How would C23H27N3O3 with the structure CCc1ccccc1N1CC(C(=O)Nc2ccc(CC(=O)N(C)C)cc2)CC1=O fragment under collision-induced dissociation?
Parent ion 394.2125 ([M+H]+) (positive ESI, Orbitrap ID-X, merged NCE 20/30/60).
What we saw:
46.0652  0.242
106.0652  0.227
118.0652  0.053
119.0730  0.754
134.0964  1.000
160.0758  0.108
179.1180  0.234
188.0708  0.055
233.1286  0.182
261.1235  0.872
394.2125  0.239
